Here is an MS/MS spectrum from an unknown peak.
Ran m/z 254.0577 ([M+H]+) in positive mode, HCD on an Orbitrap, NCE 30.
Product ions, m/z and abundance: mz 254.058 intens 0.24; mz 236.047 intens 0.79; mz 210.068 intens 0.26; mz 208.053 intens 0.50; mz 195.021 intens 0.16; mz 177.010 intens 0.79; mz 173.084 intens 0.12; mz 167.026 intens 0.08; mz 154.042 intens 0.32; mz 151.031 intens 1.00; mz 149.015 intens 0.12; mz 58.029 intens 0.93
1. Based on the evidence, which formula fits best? C12H12ClNO3
2. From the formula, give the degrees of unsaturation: 7
3. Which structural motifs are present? carboxylic acid; lactam; benzene ring; aryl chloride
4. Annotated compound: 2-(3-chlorophenyl)-1-methyl-5-oxopyrrolidine-3-carboxylic acid
5. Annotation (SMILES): CN1C(=O)CC(C(=O)O)C1c1cccc(Cl)c1
